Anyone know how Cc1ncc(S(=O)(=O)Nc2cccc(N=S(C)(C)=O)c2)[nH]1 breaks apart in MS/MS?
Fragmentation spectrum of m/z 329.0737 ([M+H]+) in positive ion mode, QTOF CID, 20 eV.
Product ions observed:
abundant, 30-100%:
184.067; 251.061; 329.074
less abundant, 5-30%:
129.012; 145.007; 146.072; 147.023; 187.099; 247.021; 267.055
low abundance, 0-5%:
123.056; 170.072; 186.089; 199.054; 200.062; 202.122
Ion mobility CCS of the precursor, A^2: 169.0
